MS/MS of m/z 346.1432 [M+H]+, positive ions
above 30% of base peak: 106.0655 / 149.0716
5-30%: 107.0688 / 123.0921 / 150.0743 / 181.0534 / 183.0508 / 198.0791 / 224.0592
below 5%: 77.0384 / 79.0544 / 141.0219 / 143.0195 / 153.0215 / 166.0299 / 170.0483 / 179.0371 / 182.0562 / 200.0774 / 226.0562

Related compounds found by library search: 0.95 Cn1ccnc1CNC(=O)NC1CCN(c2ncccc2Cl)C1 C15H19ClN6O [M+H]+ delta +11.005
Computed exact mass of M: 345.1356
Which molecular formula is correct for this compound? C17H20ClN5O
Annotated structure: Cc1cccnc1CNC(=O)NC1CCN(c2ncccc2Cl)C1
Instrument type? Bruker timsTOF Pro 2
Energy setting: 40 eV
Collision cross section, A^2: 177.6
